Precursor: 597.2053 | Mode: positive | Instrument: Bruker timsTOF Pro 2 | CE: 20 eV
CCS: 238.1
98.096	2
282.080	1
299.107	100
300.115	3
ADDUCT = [2M+H]+
FORMULA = C13H18N2O4S
RDBE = 6
SMILES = NC1CCCCC1NS(=O)(=O)c1ccc2c(c1)OCO2
